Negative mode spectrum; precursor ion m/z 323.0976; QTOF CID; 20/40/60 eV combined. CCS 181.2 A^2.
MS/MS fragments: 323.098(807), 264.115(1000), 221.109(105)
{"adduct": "[M-H]-", "neutral_mass": "324.1045", "formula": "C17H16N4OS", "precursor_ion": "C17H15N4OS-", "smiles": "Cc1ccc2nc3c(c(C(=O)Nc4nncs4)c2c1)CCCC3"}
